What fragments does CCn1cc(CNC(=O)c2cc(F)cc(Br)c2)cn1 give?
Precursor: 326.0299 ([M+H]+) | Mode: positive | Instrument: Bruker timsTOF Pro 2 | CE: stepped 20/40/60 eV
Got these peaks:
**ABUNDANT (over 30%)** 81.0448,109.0764,326.0303
**LESS ABUNDANT (5 to 30%)** 97.0762,172.9405,200.9361
**LOW ABUNDANCE (up to 5%)** 69.0448,94.0214
